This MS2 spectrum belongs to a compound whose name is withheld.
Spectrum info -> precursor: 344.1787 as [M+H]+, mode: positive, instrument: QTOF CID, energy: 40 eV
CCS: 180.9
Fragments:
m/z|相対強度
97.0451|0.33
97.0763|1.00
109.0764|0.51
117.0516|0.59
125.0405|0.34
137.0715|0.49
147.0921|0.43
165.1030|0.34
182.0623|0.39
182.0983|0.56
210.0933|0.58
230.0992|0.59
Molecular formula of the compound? C16H23F2N3O3. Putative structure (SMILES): Cc1c(C2OCCC2NC(=O)C(F)(F)C2(O)CCCC2)cnn1C. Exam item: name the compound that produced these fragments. N-[(2R,3S)-2-(1,5-dimethyl-1H-pyrazol-4-yl)oxolan-3-yl]-2,2-difluoro-2-(1-hydroxycyclopentyl)acetamide.
